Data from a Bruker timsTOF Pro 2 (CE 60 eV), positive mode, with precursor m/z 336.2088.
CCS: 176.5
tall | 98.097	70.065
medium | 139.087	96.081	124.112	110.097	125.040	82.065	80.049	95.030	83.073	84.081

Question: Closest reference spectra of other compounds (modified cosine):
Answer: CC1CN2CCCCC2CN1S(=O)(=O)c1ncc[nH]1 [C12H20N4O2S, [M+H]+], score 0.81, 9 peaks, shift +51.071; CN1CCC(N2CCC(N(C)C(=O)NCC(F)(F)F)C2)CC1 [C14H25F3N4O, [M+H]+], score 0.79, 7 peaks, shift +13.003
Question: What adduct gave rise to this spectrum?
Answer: [M+H]+
Question: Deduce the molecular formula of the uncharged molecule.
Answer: C18H26FN3O2
Question: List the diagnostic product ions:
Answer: 84.081 = tetrahydropyridinium (piperidine type)
Question: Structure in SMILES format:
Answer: CN1CCN(C2CCN(CCCOc3ccc(F)cc3)CC2)C1=O
